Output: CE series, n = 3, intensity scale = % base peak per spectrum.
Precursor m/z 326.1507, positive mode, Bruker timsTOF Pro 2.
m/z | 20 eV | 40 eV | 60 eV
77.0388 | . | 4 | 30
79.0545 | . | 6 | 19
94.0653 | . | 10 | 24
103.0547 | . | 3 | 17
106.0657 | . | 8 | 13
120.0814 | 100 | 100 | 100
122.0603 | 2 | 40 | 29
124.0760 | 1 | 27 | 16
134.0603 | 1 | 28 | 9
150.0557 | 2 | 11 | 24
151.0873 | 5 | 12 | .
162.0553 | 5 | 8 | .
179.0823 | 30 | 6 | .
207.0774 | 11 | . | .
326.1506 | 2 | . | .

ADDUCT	[M+H]+
FRAGMENTS	207.0774 C10H11N2O3+; 179.0823 C9H11N2O2+; 151.0873 C8H11N2O+; 150.0557 C8H8NO2+; 134.0603 C8H8NO+; 124.0760 C7H10NO+; 122.0603 C7H8NO+; 120.0814 C8H10N+
FORMULA	C18H19N3O3
SMILES	O=C(NCC(=O)N1CCc2ccccc21)c1noc2c1CCCC2
